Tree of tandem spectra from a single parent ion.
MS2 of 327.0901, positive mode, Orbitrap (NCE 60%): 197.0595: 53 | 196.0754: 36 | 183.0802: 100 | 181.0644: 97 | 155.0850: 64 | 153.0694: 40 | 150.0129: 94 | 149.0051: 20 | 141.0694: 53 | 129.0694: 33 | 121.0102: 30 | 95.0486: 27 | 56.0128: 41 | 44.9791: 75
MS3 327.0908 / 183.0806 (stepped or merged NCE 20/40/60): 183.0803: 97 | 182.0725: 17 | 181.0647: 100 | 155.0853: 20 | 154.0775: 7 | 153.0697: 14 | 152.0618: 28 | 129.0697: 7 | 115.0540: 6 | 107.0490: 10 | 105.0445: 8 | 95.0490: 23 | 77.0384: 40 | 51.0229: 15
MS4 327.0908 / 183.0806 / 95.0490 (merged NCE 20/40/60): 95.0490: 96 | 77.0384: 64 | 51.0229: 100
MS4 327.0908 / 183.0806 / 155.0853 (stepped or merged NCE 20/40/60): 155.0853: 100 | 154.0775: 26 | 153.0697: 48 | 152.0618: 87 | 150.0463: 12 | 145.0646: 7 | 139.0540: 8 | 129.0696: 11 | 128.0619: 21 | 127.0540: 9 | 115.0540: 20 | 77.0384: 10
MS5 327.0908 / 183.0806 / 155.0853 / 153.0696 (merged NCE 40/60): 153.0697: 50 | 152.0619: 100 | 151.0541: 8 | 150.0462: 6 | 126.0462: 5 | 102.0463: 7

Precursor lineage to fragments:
C16H15N4O2S+, minus C3H4N4OS gives C13H11O+, minus C7H4 gives C6H7O+
C16H15N4O2S+, minus C3H4N4OS gives C13H11O+, minus CO gives C12H11+, minus H2 gives C12H9+
1. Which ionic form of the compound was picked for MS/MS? [M+H]+
2. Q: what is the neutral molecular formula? C16H14N4O2S
3. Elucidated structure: Cn1nnnc1SCC(=O)c1ccc(Oc2ccccc2)cc1
4. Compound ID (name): 2-[(1-methyl-1H-tetraazol-5-yl)sulfanyl]-1-(4-phenoxyphenyl)ethanone
